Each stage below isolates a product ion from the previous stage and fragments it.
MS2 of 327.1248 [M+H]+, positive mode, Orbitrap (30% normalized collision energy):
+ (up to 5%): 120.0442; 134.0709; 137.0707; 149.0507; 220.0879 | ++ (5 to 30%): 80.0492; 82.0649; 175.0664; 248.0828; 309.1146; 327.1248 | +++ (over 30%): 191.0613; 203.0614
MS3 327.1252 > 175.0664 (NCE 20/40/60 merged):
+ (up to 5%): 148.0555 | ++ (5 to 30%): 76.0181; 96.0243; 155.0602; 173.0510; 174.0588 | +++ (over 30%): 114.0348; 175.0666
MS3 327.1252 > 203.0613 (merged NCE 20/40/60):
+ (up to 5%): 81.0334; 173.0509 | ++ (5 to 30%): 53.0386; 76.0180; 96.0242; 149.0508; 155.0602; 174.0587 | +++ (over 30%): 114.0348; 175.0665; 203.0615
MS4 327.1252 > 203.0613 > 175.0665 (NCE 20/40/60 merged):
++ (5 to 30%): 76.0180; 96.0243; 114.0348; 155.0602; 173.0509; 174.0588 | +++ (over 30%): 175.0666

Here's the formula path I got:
C17H16FN4O2+ -(C7H8N2O2)-> C10H8FN2+
C17H16FN4O2+ -(C6H8N2O)-> C11H8FN2O+ -(CO)-> C10H8FN2+
{"formula": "C17H15FN4O2", "smiles": "O=C(Cn1cccc1)N1CCc2nc3ccc(F)cn3c(=O)c2C1"}
